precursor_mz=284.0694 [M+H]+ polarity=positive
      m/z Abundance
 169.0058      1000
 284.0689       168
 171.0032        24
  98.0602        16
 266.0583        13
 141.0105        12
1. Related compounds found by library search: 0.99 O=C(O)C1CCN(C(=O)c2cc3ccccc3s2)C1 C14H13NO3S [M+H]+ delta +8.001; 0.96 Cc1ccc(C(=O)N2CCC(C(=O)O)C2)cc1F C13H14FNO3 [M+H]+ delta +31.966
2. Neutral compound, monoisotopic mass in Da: 283.0611
3. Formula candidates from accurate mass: C10H15ClFNO5 (-0.5 ppm), C14H10ClN5 (-1.2 ppm), C12H14FN3S2 (+2.8 ppm), C13H14ClNO4 (+3.5 ppm), C19H9NO2 (-4.3 ppm); 40 CHNOPSFCl formulas within 10 ppm
4. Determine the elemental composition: C13H14ClNO4
5. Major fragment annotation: 169.0058 C8H6ClO2+
6. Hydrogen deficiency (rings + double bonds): 7
7. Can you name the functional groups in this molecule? carboxylic acid; amide; methoxy; benzene ring; pyrrolidine; aryl chloride
8. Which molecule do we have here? 1-(4-chloro-3-methoxybenzoyl)pyrrolidine-3-carboxylic acid
9. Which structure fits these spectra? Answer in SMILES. COc1cc(C(=O)N2CCC(C(=O)O)C2)ccc1Cl
10. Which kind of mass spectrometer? Bruker timsTOF Pro 2
11. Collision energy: 20 eV
12. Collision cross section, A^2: 163.6
